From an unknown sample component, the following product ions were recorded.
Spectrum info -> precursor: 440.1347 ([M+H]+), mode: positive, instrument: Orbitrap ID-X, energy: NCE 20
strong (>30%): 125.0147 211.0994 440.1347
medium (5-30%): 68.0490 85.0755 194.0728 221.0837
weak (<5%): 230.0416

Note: [M+H]+ assumed; M = 440.1347 - 1.0073 = 439.1274 Da.
Considering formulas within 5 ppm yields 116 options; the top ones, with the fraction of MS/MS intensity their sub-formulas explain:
C21H21ClF3N3O2 0.0 ppm, 100%
C16H21N7O6S 0.0 ppm, 100%
C19H18ClN9O2 +0.5 ppm, 100%
Tie-break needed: C21H21ClF3N3O2 = C16H21N7O6S on fragment coverage. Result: C21H21ClF3N3O2 (0.0 ppm, RDBE 11).
Assigned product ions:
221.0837 C12H14ClN2+, loss of C9H8F3NO2
211.0994 C11H16ClN2+, loss of C10H6F3NO2
194.0728 C11H13ClN+, loss of C10H9F3N2O2
85.0755 C4H9N2+, loss of C17H13ClF3NO2
68.0490 C4H6N+, loss of C17H16ClF3N2O2
Parts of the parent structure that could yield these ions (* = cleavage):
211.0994 *NC1CCN(Cc2ccc(Cl)cc2)C1
194.0728 *C1CCN(Cc2ccc(Cl)cc2)C1
85.0755 *NC1CCN(*)C1
68.0490 *C1CCN(*)C1
Identity: CCR2 antagonist 4, C21H21ClF3N3O2, structure O=C(CNC(=O)c1cccc(C(F)(F)F)c1)NC1CCN(Cc2ccc(Cl)cc2)C1.
